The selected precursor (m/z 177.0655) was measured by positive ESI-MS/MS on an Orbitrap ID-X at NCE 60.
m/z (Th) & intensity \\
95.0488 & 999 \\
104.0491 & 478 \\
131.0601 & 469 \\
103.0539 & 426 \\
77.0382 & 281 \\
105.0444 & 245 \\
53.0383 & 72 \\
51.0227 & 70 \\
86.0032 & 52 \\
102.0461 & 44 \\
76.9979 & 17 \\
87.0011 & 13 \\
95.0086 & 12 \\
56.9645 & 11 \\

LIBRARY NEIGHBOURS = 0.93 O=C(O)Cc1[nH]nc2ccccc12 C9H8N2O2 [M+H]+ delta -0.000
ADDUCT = [M+H]+
NEUTRAL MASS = 176.0586
FORMULA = C9H8N2O2
NEUTRAL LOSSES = CH2O2 (formic acid (or H2O + CO)) to 131.0601
SMILES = O=C(O)Cn1ncc2ccccc21
